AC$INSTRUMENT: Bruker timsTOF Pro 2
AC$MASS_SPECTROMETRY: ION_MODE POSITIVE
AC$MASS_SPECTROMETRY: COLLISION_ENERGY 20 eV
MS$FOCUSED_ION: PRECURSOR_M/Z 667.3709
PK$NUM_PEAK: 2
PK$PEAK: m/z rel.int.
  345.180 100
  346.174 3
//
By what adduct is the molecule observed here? [2M+Na]+. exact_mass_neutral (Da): 322.1893. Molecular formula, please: C17H26N2O4. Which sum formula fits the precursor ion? C34H52N4NaO8+.
